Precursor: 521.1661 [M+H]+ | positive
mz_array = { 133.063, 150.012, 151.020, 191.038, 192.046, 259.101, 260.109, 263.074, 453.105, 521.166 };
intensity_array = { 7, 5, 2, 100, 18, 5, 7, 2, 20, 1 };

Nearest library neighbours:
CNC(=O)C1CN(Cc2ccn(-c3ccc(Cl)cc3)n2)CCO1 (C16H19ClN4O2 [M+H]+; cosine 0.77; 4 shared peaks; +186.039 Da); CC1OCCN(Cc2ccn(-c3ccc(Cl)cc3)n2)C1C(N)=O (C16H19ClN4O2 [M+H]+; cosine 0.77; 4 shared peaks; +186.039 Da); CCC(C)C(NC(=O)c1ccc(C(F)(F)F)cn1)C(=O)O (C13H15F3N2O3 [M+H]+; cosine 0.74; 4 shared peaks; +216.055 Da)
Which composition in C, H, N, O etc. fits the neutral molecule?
C27H28N4O3S2
Degrees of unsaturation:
16
Structure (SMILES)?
Cc1cc(OCc2nnc(SC3CCCC3)n2-c2cccnc2)ccc1-c1ccc(S(C)(=O)=O)cc1
Instrument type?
Orbitrap ID-X
Which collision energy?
NCE 30%
